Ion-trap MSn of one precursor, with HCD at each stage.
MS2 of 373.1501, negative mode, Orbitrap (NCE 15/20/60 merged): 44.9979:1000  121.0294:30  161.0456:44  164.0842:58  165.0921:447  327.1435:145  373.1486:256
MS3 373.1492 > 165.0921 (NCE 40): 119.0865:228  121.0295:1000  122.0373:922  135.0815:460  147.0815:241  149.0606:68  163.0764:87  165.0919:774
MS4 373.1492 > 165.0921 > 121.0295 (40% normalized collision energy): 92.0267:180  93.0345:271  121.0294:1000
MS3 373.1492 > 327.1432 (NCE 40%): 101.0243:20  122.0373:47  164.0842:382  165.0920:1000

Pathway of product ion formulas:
C17H25O9- -(C7H12O7)-> C10H13O2- -(C3H8)-> C7H5O2-
C17H25O9- -(CH2O2)-> C16H23O7-
{"adduct": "[M+HCOO]-", "formula": "C16H24O7", "class": "Lipids and lipid-like molecules > Prenol lipids > Terpene glycosides", "smiles": "CC(C)c1ccc(CO)cc1OC1OC(CO)C(O)C(O)C1O"}
